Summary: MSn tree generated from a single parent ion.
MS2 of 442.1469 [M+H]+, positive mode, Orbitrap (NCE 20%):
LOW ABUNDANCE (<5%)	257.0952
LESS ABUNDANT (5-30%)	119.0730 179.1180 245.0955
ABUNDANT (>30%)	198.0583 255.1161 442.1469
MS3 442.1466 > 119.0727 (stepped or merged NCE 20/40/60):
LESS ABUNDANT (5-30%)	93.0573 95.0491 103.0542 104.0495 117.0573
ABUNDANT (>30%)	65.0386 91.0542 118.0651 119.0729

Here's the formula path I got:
C19H28N3O5S2+ -(C11H19N2O5S2)-> C8H9N+
Formula: C19H27N3O5S2
Smiles: CN(CCOc1ccc(NS(C)(=O)=O)cc1)CCc1ccc(NS(C)(=O)=O)cc1
Name: Dofetilide
